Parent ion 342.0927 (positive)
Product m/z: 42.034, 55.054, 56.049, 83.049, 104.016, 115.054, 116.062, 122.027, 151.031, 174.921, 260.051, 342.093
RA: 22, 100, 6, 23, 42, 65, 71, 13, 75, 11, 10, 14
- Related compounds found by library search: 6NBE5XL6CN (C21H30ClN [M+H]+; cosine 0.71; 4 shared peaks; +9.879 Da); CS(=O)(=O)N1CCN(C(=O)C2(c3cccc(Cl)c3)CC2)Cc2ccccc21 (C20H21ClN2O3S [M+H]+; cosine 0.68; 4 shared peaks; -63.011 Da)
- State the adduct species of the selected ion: [M+H]+
- Which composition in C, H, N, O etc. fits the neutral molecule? C16H20ClNO3S
- Ion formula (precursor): C16H21ClNO3S+
- Which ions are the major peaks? 151.031 C9H8Cl+, 122.027 C3H8NO2S+, 116.062 C9H8+, 115.054 C9H7+, 104.016 C3H6NOS+, 83.049 C5H7O+, 55.054 C4H7+, 42.034 C2H4N+
- rdbe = 7
- Give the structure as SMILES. O=C(C1CCC1)N1CCC(c2ccccc2Cl)S(=O)(=O)CC1
- MS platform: Orbitrap ID-X, MSn scans merged into one pseudo-MS2
- Collision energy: merged NCE 20/30/40/60
